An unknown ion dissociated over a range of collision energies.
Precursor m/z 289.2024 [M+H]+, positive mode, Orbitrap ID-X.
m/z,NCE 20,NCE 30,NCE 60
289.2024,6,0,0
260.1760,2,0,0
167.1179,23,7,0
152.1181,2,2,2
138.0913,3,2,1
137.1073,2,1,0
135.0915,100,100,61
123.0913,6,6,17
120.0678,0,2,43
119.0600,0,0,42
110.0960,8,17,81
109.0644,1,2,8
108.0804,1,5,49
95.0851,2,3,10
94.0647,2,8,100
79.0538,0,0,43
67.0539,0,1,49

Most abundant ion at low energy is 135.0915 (C8H11N2+); at high energy it is 94.0647 (C6H8N+).
{"fragments": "167.1179 C9H15N2O+, 135.0915 C8H11N2+, 123.0913 C7H11N2+, 120.0678 C7H8N2+, 119.0600 C7H7N2+, 110.0960 C7H12N+, 108.0804 C7H10N+, 94.0647 C6H8N+", "formula": "C16H24N4O", "smiles": "n1cc(C2CC2)c(CNC(=O)C2NCC23CCCC3)n1C"}
